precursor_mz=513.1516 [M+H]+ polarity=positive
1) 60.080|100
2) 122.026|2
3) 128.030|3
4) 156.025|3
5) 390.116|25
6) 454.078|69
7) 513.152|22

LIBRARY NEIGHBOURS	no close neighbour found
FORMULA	C24H22F2N6O3S
FRAGMENTS	454.078 C21H14F2N5O3S+; 390.116 C21H14F2N5O+; 60.080 C3H10N+
CLASS	Carbonyl compounds
SMILES	CCN(C)S(=O)(=O)Nc1ccc(F)c(C(=O)c2c[nH]c3ncc(-c4cnc(C5CC5)nc4)cc23)c1F
INSTRUMENT	Orbitrap ID-X
COLLISION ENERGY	20% (normalized)
